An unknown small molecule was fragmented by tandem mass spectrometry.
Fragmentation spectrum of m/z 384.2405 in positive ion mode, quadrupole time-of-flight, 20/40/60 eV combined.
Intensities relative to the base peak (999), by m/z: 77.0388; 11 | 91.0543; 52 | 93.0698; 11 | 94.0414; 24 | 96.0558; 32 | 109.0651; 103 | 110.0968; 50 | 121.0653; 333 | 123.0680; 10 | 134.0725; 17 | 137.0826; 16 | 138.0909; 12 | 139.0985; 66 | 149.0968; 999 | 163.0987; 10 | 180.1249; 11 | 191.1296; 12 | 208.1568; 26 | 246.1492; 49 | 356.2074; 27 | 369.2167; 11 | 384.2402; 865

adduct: [M+H]+
fragments: 246.1492 C15H20NO2+; 149.0968 C10H13O+; 139.0985 C6H11N4+; 121.0653 C8H9O+; 110.0968 C7H12N+; 109.0651 C7H9O+; 96.0558 C4H6N3+; 91.0543 C7H7+
formula: C21H29N5O2
rdbe: 10
smiles: COc1ccc(C(C)(C)C(=O)N2CCC(N(C)Cc3nccc(N)n3)C2)cc1
